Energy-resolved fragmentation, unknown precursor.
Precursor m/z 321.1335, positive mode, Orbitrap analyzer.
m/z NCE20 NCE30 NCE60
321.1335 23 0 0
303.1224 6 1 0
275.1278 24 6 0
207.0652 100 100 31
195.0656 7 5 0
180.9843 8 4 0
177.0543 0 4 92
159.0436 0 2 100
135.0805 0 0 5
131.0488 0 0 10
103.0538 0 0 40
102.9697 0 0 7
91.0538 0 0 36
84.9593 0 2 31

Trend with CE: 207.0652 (C11H11O4+) dominant early, 159.0436 (C10H7O2+) dominant late.
Q: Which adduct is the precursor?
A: [M+H]+
Q: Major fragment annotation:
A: 275.1278 C16H19O4+; 207.0652 C11H11O4+; 177.0543 C10H9O3+; 159.0436 C10H7O2+; 103.0538 C8H7+; 91.0538 C7H7+
Q: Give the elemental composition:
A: C17H20O6
Q: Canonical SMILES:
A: COc1c(C)c2c(c(O)c1CC=C(C)CCC(=O)O)C(=O)OC2
Q: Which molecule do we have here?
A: mycophenolic acid
